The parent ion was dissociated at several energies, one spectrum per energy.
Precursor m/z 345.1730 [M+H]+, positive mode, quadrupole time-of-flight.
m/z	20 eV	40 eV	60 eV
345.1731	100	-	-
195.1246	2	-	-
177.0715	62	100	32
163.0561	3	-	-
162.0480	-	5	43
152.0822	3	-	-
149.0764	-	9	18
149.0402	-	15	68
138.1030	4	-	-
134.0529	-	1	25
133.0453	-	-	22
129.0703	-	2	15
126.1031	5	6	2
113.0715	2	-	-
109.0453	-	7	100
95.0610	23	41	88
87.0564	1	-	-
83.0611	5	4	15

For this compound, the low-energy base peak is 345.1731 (C18H22FN4O2+) and the high-energy base peak is 109.0453 (C7H6F+).
- Formula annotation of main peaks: 177.0715 C11H10FO+, 149.0764 C10H10F+, 149.0402 C9H6FO+, 134.0529 C9H7F+, 133.0453 C9H6F+, 129.0703 C10H9+, 109.0453 C7H6F+, 83.0611 C4H7N2+
- Which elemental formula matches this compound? C18H21FN4O2
- Structure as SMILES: Fc1ccc2oc(C(C)NC(=O)N(C)Cc3cnn(C)c3)c(C)c2c1
